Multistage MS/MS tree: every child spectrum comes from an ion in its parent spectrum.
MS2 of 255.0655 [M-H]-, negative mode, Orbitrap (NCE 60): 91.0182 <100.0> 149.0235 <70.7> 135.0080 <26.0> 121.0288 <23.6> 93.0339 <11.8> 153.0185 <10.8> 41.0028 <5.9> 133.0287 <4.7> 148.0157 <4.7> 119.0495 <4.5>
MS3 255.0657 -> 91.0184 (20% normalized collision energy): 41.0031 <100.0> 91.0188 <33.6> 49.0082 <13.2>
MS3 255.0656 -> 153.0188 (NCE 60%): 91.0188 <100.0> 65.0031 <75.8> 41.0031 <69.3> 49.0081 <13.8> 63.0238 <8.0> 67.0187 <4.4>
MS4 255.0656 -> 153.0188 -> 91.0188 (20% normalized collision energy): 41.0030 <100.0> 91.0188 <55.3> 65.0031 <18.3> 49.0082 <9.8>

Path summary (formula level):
C15H11O4- -(C9H8O3)-> C6H3O-
Candidate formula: C15H12O4. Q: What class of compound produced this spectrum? Isoflavonoids / Isoflavans. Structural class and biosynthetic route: Shikimates and Phenylpropanoids; Isoflavonoids. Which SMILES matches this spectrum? O=C1c2ccc(O)cc2OCC1c1ccc(O)cc1. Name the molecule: s-dihydrodaidzein.
